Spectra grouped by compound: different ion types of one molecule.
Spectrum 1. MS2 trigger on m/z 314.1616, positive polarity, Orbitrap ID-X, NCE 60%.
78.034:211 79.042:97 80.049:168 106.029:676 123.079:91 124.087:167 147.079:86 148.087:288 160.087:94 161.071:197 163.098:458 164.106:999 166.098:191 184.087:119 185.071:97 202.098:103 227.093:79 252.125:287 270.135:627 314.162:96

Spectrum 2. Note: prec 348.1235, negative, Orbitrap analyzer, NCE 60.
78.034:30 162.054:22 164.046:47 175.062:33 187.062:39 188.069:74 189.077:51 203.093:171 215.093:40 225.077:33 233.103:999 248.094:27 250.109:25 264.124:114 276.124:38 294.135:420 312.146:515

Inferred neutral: 313.1543 from 314.1616 as [M+H]+; 313.1541 from 348.1235 as [M+Cl]-
Formula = C16H19N5O2
Fragments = from the [M+Cl]- precursor, 312.146 C16H18N5O2-, 294.135 C16H16N5O-, 233.103 C11H13N4O2-, 215.093 C11H11N4O-, 187.062 C9H7N4O-
Smiles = Cc1nc(N2CCOCC2)nc(C)c1NC(=O)c1ccncc1
